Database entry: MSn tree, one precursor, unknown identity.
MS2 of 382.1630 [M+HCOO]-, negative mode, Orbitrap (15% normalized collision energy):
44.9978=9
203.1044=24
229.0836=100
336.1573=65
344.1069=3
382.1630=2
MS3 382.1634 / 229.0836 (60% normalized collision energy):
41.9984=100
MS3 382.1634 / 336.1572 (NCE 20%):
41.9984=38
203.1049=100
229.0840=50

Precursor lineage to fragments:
C18H20N7O3-, minus C8H11NO2 gives C10H9N6O-
C18H20N7O3-, minus CH2O2 gives C17H18N7O-
{"formula": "C17H19N7O", "smiles": "Cc1ccc(NC(=O)NCCNc2ccc(-n3cccn3)nn2)cc1"}
